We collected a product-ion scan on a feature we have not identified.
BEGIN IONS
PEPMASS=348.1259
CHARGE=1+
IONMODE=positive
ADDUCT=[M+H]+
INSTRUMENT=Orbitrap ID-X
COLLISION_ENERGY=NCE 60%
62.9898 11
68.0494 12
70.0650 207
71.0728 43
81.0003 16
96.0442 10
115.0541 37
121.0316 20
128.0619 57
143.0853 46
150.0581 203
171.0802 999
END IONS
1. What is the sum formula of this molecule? C18H21NO4S
2. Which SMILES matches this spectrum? CS(=O)(=O)C1CCN(C(=O)Cc2coc3cc4c(cc23)CCC4)C1
